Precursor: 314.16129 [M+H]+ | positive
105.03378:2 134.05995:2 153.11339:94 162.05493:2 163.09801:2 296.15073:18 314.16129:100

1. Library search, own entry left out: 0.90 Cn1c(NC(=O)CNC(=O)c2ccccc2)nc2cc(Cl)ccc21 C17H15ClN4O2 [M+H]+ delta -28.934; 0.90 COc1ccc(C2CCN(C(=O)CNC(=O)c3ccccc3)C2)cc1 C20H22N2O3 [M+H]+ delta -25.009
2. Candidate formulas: C16H19N5O2 (+0.4 ppm), C16H27NOS2 (+1.9 ppm), C14H24N3O3P (-4.8 ppm); 13 CHNOPSFCl formulas within 5 ppm
3. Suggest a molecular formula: C16H19N5O2
4. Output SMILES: C(=O)(NCC(=O)NCc1nccc(N(C)C)n1)c1ccccc1
5. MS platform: Orbitrap ID-X
6. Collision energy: NCE 20
